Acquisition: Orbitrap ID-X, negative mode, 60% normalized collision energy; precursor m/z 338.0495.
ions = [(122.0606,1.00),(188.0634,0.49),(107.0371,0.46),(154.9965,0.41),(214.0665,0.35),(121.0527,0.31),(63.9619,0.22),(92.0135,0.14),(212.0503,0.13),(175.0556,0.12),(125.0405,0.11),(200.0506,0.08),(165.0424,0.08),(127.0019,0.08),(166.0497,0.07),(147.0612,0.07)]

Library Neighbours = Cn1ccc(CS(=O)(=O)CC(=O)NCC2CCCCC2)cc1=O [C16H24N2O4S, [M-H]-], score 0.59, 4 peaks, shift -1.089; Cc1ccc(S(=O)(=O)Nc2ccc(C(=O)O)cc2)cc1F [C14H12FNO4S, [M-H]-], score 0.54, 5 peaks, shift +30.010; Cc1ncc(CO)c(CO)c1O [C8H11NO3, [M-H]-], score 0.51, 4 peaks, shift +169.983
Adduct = [M-H]-
Formula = C15H14FNO5S
Precursor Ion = C15H13FNO5S-
Rdbe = 9
Smiles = COc1cc(NS(=O)(=O)c2cc(F)ccc2C)ccc1C(=O)O
